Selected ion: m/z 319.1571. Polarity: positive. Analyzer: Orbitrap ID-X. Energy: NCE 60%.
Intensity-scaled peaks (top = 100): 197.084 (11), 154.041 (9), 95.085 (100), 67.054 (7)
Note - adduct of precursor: [M+H]+
State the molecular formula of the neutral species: C18H23ClN2O
SMILES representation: O=C(C1CC2CCC1C2)N1CCN(c2cccc(Cl)c2)CC1
